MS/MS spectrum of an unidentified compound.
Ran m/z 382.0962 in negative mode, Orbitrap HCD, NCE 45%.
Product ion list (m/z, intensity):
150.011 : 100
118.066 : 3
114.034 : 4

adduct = [M-H]-
formula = C20H18ClN3O3
groups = amide; carbamate; benzene ring; indole; aryl chloride
smiles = CC(NC(=O)c1cc2cc(Cl)ccc2[nH]1)c1cccc(N2CCOC2=O)c1
